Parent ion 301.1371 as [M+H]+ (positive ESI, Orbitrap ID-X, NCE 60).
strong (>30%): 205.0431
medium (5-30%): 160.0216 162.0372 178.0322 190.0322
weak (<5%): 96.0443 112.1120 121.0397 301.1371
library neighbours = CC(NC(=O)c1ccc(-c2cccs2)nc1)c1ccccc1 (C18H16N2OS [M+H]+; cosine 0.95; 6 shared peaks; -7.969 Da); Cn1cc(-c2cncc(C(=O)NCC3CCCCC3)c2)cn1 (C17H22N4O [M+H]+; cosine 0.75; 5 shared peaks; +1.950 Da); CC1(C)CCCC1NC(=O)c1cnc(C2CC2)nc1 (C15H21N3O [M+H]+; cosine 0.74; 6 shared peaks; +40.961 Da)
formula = C17H20N2OS
precursor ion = C17H21N2OS+
fragments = 205.0431 C10H9N2OS+; 190.0322 C10H8NOS+; 162.0372 C9H8NS+; 160.0216 C9H6NS+; 112.1120 C7H14N+
smiles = O=C(NC1CCCCCC1)c1ccc(-c2ccsc2)nc1
